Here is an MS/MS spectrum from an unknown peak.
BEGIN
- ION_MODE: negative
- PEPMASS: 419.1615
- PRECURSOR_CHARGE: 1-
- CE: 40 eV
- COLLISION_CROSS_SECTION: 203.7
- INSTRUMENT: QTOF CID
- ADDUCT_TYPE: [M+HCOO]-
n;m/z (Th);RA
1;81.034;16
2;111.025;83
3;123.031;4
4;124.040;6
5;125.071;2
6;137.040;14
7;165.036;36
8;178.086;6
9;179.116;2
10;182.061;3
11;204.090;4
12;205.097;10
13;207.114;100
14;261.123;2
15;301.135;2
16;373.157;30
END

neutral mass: 374.1642
precursor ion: C21H24FN2O6-
fragments: 207.114 C11H15N2O2-, 165.036 C9H6FO2-, 111.025 C6H4FO-
formula: C20H23FN2O4
rdbe: 10
groups: amide, benzene ring, piperidine, furan, aryl fluoride
smiles: Cc1occc1C(=O)NC1CCN(C(=O)C(C)Oc2cccc(F)c2)CC1
